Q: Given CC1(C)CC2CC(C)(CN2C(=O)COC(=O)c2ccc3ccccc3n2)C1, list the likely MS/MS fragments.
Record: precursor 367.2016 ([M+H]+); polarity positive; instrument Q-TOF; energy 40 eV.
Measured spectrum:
96.081[7] (C6H10N+) / 107.086[3] (C8H11+) / 128.050[100] (C9H6N+) / 135.117[6] (C10H15+) / 152.144[11] (C10H18N+) / 156.045[7] (C10H6NO+) / 166.160[52] (C11H20N+) / 194.155[9] (C12H20NO+) / 367.202[3] (C22H27N2O3+)
Collision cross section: 189.5
